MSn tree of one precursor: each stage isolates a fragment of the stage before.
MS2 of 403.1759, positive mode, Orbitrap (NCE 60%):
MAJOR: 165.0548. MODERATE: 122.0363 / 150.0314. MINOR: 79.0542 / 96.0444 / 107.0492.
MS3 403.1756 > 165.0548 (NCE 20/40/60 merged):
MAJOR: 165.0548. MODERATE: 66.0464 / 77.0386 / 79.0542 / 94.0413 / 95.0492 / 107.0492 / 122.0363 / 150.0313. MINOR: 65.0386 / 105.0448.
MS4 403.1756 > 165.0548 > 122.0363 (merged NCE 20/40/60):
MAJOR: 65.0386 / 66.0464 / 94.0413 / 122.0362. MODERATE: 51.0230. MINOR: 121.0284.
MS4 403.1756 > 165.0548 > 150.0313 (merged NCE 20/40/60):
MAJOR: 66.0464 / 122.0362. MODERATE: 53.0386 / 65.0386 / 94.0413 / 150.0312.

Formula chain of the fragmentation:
C22H27O7+ -(C13H18O4)-> C9H9O3+ -(C2H3O)-> C7H6O2+
C22H27O7+ -(C13H18O4)-> C9H9O3+ -(CH3)-> C8H6O3+
Adduct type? [M+H]+. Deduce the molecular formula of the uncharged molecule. C22H26O7. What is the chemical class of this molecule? Azaphilones. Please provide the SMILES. CCCC1=CC2=C(CO1)C(=O)C(C)(OC(=O)c1c(C)cc(OC)cc1O)C(O)C2.
